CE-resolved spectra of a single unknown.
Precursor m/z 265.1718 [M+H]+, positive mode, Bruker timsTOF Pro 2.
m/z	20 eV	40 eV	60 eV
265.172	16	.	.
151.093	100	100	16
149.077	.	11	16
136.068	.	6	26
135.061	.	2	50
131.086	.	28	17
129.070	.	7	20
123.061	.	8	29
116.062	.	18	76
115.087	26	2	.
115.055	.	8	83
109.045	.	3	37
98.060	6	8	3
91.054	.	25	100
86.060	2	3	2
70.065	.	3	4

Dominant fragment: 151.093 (C10H12F+) at low energy, 91.054 (C7H7+) at high energy.
Formula	C15H21FN2O
Smiles	Cc1cc(C(C)NC(=O)C2CCNC2)cc(C)c1F
